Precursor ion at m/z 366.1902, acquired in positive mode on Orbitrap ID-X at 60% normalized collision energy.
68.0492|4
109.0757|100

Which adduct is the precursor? [M+H]+
So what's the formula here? C18H22F3N5
Which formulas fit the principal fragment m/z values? 109.0757 C6H9N2+, 68.0492 C4H6N+
What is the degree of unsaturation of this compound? 9
Functional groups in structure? tertiary amine; pyridine; pyrrolidine; pyrazole; trifluoromethyl
Structure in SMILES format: Cc1nn(C)cc1CN1CCC2CN(c3ccc(C(F)(F)F)cn3)CC21
